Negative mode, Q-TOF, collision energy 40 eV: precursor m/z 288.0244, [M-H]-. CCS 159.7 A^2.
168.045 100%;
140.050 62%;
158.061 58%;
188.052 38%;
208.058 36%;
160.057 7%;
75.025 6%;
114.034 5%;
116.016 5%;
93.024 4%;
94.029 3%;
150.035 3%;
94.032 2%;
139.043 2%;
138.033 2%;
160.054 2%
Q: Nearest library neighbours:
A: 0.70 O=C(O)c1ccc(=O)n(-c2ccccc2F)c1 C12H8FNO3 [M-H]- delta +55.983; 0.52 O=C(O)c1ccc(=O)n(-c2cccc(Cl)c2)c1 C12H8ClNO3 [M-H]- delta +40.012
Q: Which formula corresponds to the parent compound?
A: C12H10ClF2NO3
Q: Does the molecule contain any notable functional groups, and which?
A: carboxylic acid, amide, benzene ring, aryl chloride
Q: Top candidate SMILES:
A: CC1(C(=O)Nc2ccc(Cl)c(C(=O)O)c2)CC1(F)F
